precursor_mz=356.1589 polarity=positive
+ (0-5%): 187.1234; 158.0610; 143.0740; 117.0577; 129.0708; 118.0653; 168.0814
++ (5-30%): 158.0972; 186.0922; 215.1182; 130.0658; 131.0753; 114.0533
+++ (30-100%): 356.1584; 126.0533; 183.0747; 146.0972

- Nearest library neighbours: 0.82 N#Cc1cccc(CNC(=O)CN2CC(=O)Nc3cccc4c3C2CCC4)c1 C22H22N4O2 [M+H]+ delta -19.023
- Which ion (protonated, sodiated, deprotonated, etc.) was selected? [M+H]+
- What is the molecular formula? C17H20F3N3O2
- Groups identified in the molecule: amide; lactam; tertiary amine; benzene ring; trifluoromethyl
- Give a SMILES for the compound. C1C(=O)Nc2cccc3c2C(CCC3)N1CC(=O)N(C)CC(F)(F)F
- Instrument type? Bruker timsTOF Pro 2
- Energy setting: stepped 20/40/60 eV
- Collision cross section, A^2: 176.3
